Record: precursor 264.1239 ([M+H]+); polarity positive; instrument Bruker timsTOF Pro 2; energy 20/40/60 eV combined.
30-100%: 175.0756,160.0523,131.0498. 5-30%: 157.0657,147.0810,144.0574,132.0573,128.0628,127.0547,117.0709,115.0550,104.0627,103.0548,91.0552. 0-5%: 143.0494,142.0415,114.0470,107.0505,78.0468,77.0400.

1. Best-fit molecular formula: C14H17NO4
2. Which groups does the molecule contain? carboxylic acid; amide; methoxy; benzene ring
3. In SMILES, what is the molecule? COc1ccccc1C1CC1C(=O)NC(C)C(=O)O
